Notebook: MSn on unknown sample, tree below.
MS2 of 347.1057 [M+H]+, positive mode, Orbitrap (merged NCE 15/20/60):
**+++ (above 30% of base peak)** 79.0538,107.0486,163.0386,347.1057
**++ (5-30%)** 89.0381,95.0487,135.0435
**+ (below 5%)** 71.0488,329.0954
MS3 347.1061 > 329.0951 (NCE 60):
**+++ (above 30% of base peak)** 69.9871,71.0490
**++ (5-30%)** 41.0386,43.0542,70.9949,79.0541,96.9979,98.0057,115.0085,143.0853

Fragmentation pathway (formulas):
C17H19N2O4S+ -(H2O)-> C17H17N2O3S+
Formula	C17H18N2O4S
Smiles	O=C(O)Cc1cccc(C(=O)Nc2ncc(CC3CCCO3)s2)c1
